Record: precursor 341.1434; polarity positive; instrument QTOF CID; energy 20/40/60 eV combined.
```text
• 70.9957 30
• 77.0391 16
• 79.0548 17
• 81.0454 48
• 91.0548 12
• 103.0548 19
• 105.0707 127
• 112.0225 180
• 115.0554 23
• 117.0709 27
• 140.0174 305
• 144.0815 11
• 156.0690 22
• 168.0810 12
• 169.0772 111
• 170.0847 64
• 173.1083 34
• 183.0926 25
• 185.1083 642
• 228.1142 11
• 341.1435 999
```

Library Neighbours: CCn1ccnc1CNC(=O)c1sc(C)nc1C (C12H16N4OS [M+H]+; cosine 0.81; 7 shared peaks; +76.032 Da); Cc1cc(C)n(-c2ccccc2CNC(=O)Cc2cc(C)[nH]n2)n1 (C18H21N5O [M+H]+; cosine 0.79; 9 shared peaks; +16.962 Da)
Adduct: [M+H]+
Neutral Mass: 340.1358
Candidate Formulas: C18H20N4OS (+1.0 ppm), C7H20ClF3N8O2 (+3.3 ppm), C10H16F4N8O (-6.5 ppm), C14H22F2O7 (+8.1 ppm), C7H17F5N8O2 (-9.8 ppm); 60 CHNOPSFCl formulas within 10 ppm
Formula: C18H20N4OS
Fragments: 185.1083 C12H13N2+, 169.0772 C11H9N2+, 140.0174 C6H6NOS+, 112.0225 C5H6NS+, 105.0707 C8H9+
Name: 2,4-dimethyl-N-{[1-(2-phenylethyl)-1H-imidazol-2-yl]methyl}-1,3-thiazole-5-carboxamide
Smiles: Cc1nc(C)c(C(=O)NCc2nccn2CCc2ccccc2)s1
